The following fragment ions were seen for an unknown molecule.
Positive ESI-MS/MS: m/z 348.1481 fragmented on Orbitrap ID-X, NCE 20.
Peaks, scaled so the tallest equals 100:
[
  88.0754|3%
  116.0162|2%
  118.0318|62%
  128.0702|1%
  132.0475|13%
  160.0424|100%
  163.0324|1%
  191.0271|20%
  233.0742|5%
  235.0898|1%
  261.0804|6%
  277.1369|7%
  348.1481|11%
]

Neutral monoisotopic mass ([M+H]+): 348.1481 - 1.0073 = 347.1408 Da
Q: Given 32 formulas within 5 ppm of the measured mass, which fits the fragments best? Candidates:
C13H19F2N5O4 +0.9 ppm, 65%
C15H25NO6S +1.6 ppm, 82%
C16H21N5O2S -2.2 ppm, 100%
C8H23ClFN9OS -3.1 ppm, 99%
C9H26N5O5PS +4.6 ppm, 88%
Tie-break: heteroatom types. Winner C16H21N5O2S (-2.2 ppm, RDBE 9); runner-up C8H23ClFN9OS needs more element kinds.
Annotated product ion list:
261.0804 C12H13N4OS+, loss of morpholine (C4H9NO)
160.0424 C6H10NO2S+, loss of C10H12N4
132.0475 C5H10NOS+, loss of C11H12N4O
118.0318 C4H8NOS+, loss of C12H14N4O
Candidate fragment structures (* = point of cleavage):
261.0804 *C(=O)CSc1nnnn1-c1ccc(C(C)C)cc1
160.0424 *SCC(=O)N1CCOCC1
This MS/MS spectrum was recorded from CC(C)c1ccc(-n2nnnc2SCC(=O)N2CCOCC2)cc1, which has the formula C16H21N5O2S.
